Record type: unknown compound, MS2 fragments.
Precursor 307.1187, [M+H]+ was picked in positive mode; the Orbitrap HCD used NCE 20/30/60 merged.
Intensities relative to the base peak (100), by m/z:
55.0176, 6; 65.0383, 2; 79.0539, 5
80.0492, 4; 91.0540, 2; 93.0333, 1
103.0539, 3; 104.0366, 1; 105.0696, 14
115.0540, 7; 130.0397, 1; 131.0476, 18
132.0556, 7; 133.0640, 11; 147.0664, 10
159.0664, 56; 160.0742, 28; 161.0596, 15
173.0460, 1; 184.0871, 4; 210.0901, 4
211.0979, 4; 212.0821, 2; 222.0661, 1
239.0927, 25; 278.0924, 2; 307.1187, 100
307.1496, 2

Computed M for [M+H]+: 307.1187 - 1.0073 = 306.1114
Against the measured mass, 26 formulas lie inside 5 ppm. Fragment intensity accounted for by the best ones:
C17H14N4O2 -0.8 ppm, 94%
C12H15ClN8 +2.0 ppm, 85%
C10H11FN10O +4.2 ppm, 86%
C14H15FN4O3 -4.6 ppm, 88%
Chosen: C17H14N4O2. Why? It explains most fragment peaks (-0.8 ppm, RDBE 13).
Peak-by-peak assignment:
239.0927 C13H11N4O+, loss of C4H4O
161.0596 C10H9O2+, loss of C7H6N4
160.0742 C8H8N4+, loss of C9H7O2
159.0664 C8H7N4+, loss of C9H8O2
133.0640 C9H9O+, loss of C8H6N4O
131.0476 C7H5N3+, loss of C10H10NO2
105.0696 C8H9+, loss of C9H6N4O2
The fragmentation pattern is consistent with c1cncc2ncnc(NCC(c3ccco3)c3ccco3)c12, formula C17H14N4O2.
